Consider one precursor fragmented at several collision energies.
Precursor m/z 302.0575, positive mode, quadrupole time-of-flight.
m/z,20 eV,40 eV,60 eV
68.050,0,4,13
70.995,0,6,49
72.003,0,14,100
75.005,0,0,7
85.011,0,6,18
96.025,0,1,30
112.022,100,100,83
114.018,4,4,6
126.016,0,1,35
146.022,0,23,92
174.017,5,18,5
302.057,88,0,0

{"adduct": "[M+H]+", "fragments": "174.017 C7H3F3NO+; 146.022 C6H3F3N+", "formula": "C12H10F3N3OS", "smiles": "Cc1csc(CNC(=O)c2ccc(C(F)(F)F)nc2)n1"}
